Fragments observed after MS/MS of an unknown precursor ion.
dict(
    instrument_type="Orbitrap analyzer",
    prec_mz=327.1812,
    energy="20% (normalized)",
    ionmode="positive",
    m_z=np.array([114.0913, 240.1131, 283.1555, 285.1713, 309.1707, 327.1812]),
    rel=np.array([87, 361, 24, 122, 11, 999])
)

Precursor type [M+H]+; M(neutral) = 327.1812 - 1.0073 = 326.1739 Da.
Entry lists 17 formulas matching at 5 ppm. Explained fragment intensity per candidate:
C10H26N6O4S +0.9 ppm, 100%
C18H22N4O2 -1.1 ppm, 100%
C13H22F4N4O +2.9 ppm, 100%
C11H19FN10O +3.6 ppm, 100%
Equal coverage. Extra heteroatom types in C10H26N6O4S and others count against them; C18H22N4O2 stands (-1.1 ppm, RDBE 10).
Proposed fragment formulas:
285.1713 C16H21N4O+, loss of C2H2O
240.1131 C14H14N3O+, loss of morpholine (C4H9NO)
114.0913 C6H12NO+, loss of C12H11N3O
The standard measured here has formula C18H22N4O2 and structure CC(=O)c1c(C)nn2c3ccccc3n(CCN3CCOCC3)c12.
Other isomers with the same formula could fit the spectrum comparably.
